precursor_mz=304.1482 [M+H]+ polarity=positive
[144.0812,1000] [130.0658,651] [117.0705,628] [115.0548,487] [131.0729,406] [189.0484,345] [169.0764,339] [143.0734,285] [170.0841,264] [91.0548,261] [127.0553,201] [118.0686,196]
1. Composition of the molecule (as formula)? C16H21N3OS
2. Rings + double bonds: 8
3. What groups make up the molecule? amide; thioether; benzene ring; imidazole
4. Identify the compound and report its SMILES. C(Sc1nccn1-c1cccc(C)c1)C(=O)N(CC)CC
5. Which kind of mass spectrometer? Bruker timsTOF Pro 2
6. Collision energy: 60 eV
7. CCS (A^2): 174.3
